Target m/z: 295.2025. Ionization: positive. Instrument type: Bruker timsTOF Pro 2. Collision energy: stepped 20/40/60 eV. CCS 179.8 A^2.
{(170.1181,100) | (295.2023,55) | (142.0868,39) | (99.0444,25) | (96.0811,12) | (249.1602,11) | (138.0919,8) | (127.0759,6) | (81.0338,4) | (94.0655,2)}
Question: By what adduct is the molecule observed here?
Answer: [M+H]+
Question: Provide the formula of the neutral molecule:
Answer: C16H26N2O3
Question: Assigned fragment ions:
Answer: 170.1181 C9H16NO2+; 142.0868 C7H12NO2+; 99.0444 C5H7O2+
Question: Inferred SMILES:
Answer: C(C)OC(=O)C1CCN(Cc2ncc(C(C)(C)C)o2)CC1
